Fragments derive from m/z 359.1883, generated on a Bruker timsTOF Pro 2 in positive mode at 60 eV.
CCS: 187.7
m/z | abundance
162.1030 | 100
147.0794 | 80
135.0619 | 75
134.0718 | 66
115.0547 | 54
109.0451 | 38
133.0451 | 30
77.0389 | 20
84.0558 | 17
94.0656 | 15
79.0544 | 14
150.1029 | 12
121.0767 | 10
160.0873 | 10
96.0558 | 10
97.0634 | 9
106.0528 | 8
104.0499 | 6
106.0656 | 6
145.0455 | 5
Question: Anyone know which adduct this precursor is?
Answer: [M+H]+
Question: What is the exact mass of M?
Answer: 358.1805
Question: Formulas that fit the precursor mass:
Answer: C19H23FN4O2 (+1.4 ppm), C11H22N10O4 (-4.3 ppm), C14H26N6O3S (+6.5 ppm), C17H22F4N4 (+8.3 ppm); 62 CHNOPSFCl formulas within 10 ppm
Question: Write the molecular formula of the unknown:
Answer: C19H23FN4O2
Question: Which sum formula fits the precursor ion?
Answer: C19H24FN4O2+
Question: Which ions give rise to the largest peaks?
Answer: 162.1030 C9H12N3+, 147.0794 C10H11O+, 135.0619 C9H8F+, 134.0718 C7H8N3+, 133.0451 C9H6F+, 115.0547 C9H7+, 109.0451 C7H6F+, 77.0389 C6H5+
Question: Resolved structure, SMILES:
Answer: Cc1nnc(C2CC(O)C(CNC(=O)CC=Cc3ccccc3F)C2)[nH]1
